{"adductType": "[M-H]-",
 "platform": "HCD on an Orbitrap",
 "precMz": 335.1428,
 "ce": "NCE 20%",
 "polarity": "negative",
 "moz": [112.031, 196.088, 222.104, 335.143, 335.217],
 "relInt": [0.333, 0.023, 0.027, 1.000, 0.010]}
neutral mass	336.1510
formula	C15H18F2N6O
precursor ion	C15H17F2N6O-
smiles	CC(C)c1nc(N2CCN(c3ncncc3F)CC2)[nH]c(=O)c1F
